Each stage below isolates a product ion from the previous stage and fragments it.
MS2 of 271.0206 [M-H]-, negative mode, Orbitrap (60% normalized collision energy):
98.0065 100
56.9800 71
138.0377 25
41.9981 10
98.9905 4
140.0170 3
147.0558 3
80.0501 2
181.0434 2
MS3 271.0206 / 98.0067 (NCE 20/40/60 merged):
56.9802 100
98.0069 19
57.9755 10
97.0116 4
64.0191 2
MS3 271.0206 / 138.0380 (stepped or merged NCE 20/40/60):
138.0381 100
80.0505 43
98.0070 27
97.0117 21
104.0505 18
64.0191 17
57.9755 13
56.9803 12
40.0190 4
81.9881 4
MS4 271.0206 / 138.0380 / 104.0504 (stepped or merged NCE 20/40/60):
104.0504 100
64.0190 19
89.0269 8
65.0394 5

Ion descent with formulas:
C10H11N2O3S2-, minus C6H7NO3S gives C4H4NS-
{"formula": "C10H12N2O3S2", "smiles": "C1SCCC1(NC(=O)c1csc(C)n1)C(=O)O", "name": "3-(2-Methylthiazole-4-carboxamido)tetrahydrothiophene-3-carboxylic acid"}
